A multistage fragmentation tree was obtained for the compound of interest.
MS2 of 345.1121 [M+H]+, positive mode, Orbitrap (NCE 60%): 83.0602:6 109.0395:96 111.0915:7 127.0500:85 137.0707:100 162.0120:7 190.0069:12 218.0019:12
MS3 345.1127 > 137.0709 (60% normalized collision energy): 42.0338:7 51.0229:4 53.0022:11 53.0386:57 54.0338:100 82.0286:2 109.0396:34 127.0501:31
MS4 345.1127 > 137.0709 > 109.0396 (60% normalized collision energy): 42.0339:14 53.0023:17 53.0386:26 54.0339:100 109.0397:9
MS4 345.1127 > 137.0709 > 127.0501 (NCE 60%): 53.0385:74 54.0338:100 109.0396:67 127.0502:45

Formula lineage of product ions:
C15H17N6O2S+ -(C8H8N4OS)-> C7H9N2O+ -(C2H4)-> C5H5N2O+
Formula: C15H16N6O2S
Smiles: CCn1nc(C)cc1C(=O)Nc1nc(-c2c[nH]c(C(N)=O)c2)cs1
